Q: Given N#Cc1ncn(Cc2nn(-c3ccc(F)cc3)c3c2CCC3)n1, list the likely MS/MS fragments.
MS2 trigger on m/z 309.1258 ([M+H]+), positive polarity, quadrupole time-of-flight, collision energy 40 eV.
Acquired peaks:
122.0401 (11.2)  135.0481 (15.0)  148.0560 (9.6)  174.0715 (23.0)  175.0785 (15.2)  187.0689 (9.2)  188.0854 (14.8)  215.0980 (100.0)[C13H12FN2+]
